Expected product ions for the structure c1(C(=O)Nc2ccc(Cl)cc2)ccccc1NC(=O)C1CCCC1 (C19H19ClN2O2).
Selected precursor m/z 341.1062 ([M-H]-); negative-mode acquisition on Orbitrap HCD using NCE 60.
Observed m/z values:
1) 245.0481 6
2) 227.0376 8
3) 202.0424 2
4) 188.1074 2
5) 126.0111 100
6) 92.0501 11
7) 41.9981 6
